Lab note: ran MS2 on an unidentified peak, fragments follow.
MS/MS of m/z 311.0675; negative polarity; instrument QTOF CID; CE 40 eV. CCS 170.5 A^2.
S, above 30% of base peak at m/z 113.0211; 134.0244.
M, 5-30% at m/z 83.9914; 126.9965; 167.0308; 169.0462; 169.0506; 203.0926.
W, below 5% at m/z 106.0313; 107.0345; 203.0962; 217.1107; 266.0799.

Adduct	[M-H]-
Formula	C14H14F2N2O2S
Smiles	c1(C(=O)NCC(CO)Cc2ccc(F)c(F)c2)cscn1
